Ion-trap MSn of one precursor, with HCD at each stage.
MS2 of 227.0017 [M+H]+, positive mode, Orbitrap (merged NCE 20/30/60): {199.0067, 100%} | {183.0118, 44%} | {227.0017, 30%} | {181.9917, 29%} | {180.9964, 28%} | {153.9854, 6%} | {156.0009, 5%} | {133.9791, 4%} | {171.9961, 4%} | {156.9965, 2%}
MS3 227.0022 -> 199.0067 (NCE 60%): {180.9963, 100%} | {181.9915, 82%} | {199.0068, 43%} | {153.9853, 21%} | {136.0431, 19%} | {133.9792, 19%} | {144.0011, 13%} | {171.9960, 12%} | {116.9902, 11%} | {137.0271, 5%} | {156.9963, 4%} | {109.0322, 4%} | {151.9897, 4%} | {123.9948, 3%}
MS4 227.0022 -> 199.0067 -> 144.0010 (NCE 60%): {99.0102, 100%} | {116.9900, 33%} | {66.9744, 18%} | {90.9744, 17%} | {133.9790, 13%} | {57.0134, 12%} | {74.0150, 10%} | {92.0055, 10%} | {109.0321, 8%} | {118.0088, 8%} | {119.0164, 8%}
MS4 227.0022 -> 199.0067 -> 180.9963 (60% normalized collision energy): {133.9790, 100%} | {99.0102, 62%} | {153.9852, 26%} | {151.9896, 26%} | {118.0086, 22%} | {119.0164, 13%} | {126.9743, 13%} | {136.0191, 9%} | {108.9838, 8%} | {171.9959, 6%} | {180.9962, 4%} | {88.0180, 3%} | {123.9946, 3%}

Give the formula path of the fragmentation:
C9H5ClFN2O2+ -(CO)-> C8H5ClFN2O+ -(C2HNO)-> C6H4ClFN+
C9H5ClFN2O2+ -(CO)-> C8H5ClFN2O+ -(H2O)-> C8H3ClFN2+
Formula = C9H4ClFN2O2
Smiles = O=C(O)c1ncc2cc(Cl)c(F)cc2n1
